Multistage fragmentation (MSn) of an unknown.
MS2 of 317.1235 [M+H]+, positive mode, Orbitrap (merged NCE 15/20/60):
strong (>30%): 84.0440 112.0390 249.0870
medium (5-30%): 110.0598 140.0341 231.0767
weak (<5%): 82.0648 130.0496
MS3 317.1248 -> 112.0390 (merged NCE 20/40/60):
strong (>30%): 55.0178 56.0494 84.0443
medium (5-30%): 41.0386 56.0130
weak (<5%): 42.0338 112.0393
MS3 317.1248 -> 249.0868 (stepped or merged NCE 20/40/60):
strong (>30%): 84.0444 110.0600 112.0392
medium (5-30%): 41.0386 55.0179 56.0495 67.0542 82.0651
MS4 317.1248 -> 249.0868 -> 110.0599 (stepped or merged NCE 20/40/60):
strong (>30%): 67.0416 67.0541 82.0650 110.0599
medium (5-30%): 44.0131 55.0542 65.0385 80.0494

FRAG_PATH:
C15H17N4O4+ -(C10H11N3O2)-> C5H6NO2+
C15H17N4O4+ -(C3H4N2)-> C12H13N2O4+ -(C6H5NO3)-> C6H8NO+
Based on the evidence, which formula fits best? C15H16N4O4. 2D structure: O=C(CN1C(=O)CCC1=O)NCC(c1ccco1)n1cccn1.
